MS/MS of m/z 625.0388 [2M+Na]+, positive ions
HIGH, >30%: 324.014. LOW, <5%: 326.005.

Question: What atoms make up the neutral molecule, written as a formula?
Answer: C12H12FNO3S2
Question: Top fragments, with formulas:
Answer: 324.014 C12H12FNNaO3S2+
Question: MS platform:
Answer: Bruker timsTOF Pro 2
Question: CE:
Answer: 20 eV
Question: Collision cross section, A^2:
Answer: 235.7
